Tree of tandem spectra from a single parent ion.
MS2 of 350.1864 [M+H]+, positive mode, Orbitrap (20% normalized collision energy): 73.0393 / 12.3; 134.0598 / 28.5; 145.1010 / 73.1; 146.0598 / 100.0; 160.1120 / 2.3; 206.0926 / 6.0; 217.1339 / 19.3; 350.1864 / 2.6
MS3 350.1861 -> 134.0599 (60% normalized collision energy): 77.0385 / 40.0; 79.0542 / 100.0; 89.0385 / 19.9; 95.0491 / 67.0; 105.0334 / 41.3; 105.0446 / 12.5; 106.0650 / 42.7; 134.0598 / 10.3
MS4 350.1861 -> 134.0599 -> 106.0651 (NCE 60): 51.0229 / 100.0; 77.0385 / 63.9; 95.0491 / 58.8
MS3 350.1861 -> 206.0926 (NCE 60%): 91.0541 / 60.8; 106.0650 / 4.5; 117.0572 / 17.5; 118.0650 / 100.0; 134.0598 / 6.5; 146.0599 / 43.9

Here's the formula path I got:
C21H24N3O2+ -(C13H16N2O)-> C8H8NO+ -(CO)-> C7H8N+
C21H24N3O2+ -(C11H12)-> C10H12N3O2+
Formula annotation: C21H23N3O2. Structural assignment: O=C1Cc2cc(CNC(=O)NC3CCCCc4ccccc43)ccc2N1.
